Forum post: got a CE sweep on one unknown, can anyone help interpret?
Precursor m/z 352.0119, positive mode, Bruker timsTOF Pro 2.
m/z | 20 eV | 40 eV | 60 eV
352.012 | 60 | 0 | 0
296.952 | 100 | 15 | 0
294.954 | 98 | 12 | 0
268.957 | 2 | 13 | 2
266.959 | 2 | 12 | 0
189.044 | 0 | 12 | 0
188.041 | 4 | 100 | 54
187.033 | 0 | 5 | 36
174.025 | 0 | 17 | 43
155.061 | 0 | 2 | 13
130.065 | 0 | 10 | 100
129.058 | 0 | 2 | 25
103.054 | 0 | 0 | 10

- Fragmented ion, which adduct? [M+H]+
- Write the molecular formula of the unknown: C14H14BrN3OS
- What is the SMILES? O=C(CSc1nccn1-c1ccc(Br)cc1)NC1CC1
